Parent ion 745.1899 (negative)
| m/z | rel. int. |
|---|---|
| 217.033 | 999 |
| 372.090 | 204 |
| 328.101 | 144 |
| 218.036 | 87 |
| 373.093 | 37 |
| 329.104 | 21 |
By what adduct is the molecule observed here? [2M-H]-. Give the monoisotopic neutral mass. 373.0984. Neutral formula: C19H19NO5S. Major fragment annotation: 372.090 C19H18NO5S-; 328.101 C18H18NO3S-; 217.033 C12H9O2S-. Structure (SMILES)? C(=O)(c1ccc(-c2ccc3c(c2)OCCO3)s1)N1CCCC(C(=O)O)C1. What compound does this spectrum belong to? 1-[5-(2,3-dihydro-1,4-benzodioxin-6-yl)thiophene-2-carbonyl]piperidine-3-carboxylic acid. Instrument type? Bruker timsTOF Pro 2. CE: 60 eV. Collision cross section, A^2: 264.3.
